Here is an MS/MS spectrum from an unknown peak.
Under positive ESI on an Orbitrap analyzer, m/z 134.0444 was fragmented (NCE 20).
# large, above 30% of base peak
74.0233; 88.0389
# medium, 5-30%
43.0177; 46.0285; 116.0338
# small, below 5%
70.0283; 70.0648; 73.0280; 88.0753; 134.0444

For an [M+H]+ ion, the uncharged species has mass 134.0444 - 1.0073 = 133.0371 Da.
One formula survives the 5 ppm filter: C4H7NO4, -2.9 ppm off, RDBE 2.
Main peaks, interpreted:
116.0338 C4H6NO3+, loss of water (H2O)
88.0389 C3H6NO2+, loss of formic acid (or H2O + CO) (CH2O2)
74.0233 C2H4NO2+, loss of acetic acid (C2H4O2)
73.0280 C3H5O2+, loss of CH3NO2
46.0285 CH4NO+, loss of C3H4O3
43.0177 C2H3O+, loss of C2H5NO3
Natural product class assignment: Amino acids and Peptides / Small peptides / Aminoacids
In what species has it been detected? Caenorhabditis elegans, Homo sapiens, Escherichia coli, among others
Everything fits L-aspartic acid, C4H7NO4, SMILES NC(CC(=O)O)C(=O)O.
